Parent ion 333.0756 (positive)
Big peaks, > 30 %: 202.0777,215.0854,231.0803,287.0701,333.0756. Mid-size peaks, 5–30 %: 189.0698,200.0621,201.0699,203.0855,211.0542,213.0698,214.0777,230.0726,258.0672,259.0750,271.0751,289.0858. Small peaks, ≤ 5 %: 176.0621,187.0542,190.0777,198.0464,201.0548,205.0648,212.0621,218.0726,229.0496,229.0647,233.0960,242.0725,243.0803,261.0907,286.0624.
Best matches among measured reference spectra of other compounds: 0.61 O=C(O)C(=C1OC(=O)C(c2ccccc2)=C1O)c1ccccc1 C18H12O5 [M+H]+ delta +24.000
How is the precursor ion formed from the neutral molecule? [M+H]+
Anyone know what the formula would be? C20H12O5
Peak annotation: 289.0858 C19H13O3+; 287.0701 C19H11O3+; 271.0751 C19H11O2+; 259.0750 C18H11O2+; 258.0672 C18H10O2+
What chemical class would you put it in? Benzopyrans / 1-benzopyrans
Inferred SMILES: O=C1OC2(c3ccc(O)cc3Oc3cc(O)ccc32)c2ccccc21
State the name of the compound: fluorescein
Instrument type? Orbitrap ID-X, MSn scans merged into one pseudo-MS2
Which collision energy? NCE 20/40/60/75 merged
